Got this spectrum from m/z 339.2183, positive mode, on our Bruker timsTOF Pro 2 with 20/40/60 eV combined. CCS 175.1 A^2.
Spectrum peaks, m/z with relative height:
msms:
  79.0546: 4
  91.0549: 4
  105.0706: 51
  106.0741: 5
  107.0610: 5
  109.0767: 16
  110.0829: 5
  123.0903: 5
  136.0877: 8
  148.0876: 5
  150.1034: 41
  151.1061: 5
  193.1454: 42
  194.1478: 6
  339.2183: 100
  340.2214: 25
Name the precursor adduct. [M+H]+
Deduce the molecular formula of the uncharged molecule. C20H26N4O
State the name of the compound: 1-[4-(3,6-dimethylpyrazin-2-yl)piperazin-1-yl]-3-phenylbutan-1-one
Structure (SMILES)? c1(N2CCN(C(=O)CC(C)c3ccccc3)CC2)nc(C)cnc1C
